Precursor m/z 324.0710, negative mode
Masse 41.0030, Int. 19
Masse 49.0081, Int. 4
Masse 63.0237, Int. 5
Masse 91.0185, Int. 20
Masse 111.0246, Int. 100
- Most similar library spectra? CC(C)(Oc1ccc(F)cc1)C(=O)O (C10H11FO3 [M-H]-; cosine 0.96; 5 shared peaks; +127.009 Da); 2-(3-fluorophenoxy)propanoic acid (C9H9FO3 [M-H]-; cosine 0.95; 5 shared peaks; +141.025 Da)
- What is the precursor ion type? [M-H]-
- Possible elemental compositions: C15H16FNO4S (-0.4 ppm), C10H14ClF6N3 (+0.7 ppm), C9H16ClN5O6 (-2.0 ppm), C7H16Cl2F3N7 (-4.2 ppm), C10H11F4N5O3 (-4.7 ppm); 34 CHNOPSFCl formulas within 5 ppm
- Neutral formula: C15H16FNO4S
- What's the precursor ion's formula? C15H15FNO4S-
- Structural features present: methoxy; aniline nitrogen; sulfonamide; benzene ring; aryl fluoride
- SMILES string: COc1ccccc1NS(=O)(=O)CCOc1ccc(F)cc1
- MS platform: Orbitrap ID-X, MSn scans merged into one pseudo-MS2
- Collision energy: stepped or merged NCE 20/30/40/60
